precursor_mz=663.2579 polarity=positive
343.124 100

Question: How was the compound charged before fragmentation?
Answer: [2M+Na]+
Question: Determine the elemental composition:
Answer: C17H18F2N2O2
Question: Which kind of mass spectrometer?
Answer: Bruker timsTOF Pro 2
Question: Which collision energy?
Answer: 60 eV
Question: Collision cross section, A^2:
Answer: 245.8
